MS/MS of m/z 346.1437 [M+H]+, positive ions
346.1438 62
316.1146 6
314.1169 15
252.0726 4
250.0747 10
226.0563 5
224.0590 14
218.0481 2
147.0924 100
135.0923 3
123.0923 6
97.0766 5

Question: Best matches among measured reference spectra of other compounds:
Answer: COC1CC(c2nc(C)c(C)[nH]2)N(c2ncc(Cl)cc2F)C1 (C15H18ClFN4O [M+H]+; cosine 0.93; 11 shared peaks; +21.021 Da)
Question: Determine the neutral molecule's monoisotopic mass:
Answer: 345.1356
Question: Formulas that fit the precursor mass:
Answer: C17H20ClN5O (+2.3 ppm), C18H15N7O (+7.6 ppm), C10H25ClN5O4P (+9.1 ppm), C19H23NO3S (-10.0 ppm); 63 CHNOPSFCl formulas within 10 ppm
Question: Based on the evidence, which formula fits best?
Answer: C17H20ClN5O
Question: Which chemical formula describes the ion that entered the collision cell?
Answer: C17H21ClN5O+
Question: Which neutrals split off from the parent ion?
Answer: CH4O (methanol) to 314.1169
Question: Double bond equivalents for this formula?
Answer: 10
Question: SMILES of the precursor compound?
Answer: COC1CC(c2nc(C)c(C)[nH]2)N(c2ncc(Cl)c(C)c2C#N)C1
Question: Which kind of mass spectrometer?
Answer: Bruker timsTOF Pro 2
Question: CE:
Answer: 20 eV
Question: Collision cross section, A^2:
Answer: 185.6
